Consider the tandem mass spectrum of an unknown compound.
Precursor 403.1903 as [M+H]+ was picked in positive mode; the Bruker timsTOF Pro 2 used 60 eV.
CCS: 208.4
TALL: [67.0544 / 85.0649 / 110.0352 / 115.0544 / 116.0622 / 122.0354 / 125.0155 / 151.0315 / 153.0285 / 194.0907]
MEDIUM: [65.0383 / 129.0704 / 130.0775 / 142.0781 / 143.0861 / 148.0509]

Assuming [M+H]+, subtracting the adduct gives 403.1903 - 1.0073 = 402.1830 Da for the neutral.
Taking C21H27ClN4O2 from the 113 candidates at 10 ppm (+1.9 ppm error, RDBE 10).
Which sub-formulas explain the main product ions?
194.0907 C9H12N3O2+, loss of C12H16ClN
151.0315 C9H8Cl+, loss of C12H20N4O2
125.0155 C7H6Cl+, loss of C14H22N4O2; chlorobenzyl
122.0354 C5H4N3O+, loss of C16H24ClNO
116.0622 C9H8+, loss of C12H20ClN4O2
115.0544 C9H7+, loss of C12H21ClN4O2
110.0352 C4H4N3O+, loss of C17H24ClNO
85.0649 C5H9O+, loss of C16H19ClN4O
67.0544 C5H7+, loss of C16H21ClN4O2
Which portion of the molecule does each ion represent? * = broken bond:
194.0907 *C(=O)Nc1cnn(CC2CCCO2)c1
151.0315 *CCC(*)c1ccccc1Cl
125.0155 *C(*)c1ccccc1Cl
122.0354 *Cn1cc(NC(*)=O)cn1
So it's CC1(C)C(c2ccccc2Cl)CCN1C(=O)Nc1cnn(CC2CCCO2)c1, which fits C21H27ClN4O2.
